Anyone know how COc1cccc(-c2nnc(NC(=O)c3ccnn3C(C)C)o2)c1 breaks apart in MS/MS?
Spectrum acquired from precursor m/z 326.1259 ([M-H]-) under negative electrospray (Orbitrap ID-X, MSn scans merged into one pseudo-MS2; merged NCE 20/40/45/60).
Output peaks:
strong (>30%): 177.0779 326.1248 67.0301 135.0312
medium (5-30%): 175.0510 160.0277 41.0144 92.0265
